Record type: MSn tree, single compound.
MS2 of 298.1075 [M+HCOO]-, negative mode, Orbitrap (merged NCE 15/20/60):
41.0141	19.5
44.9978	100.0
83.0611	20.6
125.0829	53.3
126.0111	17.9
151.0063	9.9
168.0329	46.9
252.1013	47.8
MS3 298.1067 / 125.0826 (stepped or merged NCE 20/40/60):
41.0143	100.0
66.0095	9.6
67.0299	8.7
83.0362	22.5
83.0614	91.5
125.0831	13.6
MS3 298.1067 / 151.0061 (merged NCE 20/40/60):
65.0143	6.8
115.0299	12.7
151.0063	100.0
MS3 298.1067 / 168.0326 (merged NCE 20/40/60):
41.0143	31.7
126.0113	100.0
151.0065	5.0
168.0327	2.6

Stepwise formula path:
C12H17ClN5O2-, minus C7H8ClNO2 gives C5H9N4-
C12H17ClN5O2-, minus C5H13N3O2 gives C7H4ClN2-
C12H17ClN5O2-, minus C5H10N2O2 gives C7H7ClN3-
Formula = C11H16ClN5
Smiles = CC(C)N=C(N)N=C(N)Nc1ccc(Cl)cc1
Name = chlorguanide
